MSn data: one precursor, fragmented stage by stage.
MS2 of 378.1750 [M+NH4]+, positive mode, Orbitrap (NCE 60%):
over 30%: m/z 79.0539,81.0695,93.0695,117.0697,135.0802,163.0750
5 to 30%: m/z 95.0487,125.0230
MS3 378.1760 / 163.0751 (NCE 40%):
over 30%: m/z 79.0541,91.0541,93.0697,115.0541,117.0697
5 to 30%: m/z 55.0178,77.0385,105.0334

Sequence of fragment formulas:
C16H28NO9+, minus C6H17NO7 gives C10H11O2+
Formula	C16H24O9
Class	Prenol lipids / Terpene glycosides
Np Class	Terpenoids / Monoterpenoids / Iridoids monoterpenoids
Smiles	CC1CCC2C(C(=O)O)=COC(OC3OC(CO)C(O)C(O)C3O)C12
Reported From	Argylia radiata, Nepeta cataria, Pedicularis verticillata, Pedicularis kansuensis, among others
